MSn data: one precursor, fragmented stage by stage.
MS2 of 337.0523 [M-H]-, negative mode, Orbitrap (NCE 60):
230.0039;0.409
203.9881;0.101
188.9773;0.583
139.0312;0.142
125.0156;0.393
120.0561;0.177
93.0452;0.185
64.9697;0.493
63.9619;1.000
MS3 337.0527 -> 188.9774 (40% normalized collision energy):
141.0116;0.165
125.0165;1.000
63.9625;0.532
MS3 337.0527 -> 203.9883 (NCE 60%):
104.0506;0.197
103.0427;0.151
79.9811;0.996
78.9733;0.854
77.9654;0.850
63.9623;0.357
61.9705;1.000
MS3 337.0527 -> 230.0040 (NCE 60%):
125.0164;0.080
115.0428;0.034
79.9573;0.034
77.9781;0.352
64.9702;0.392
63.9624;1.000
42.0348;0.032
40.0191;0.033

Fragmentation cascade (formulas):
C14H14ClN4O2S- -(C7H8N4)-> C7H6ClO2S-
C14H14ClN4O2S- -(C7H7N3)-> C7H7ClNO2S-
C14H14ClN4O2S- -(C5H5N3)-> C9H9ClNO2S-
Which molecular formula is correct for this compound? C14H15ClN4O2S. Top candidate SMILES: Cc1ccc(S(=O)(=O)NC2CN(c3cnccn3)C2)cc1Cl.
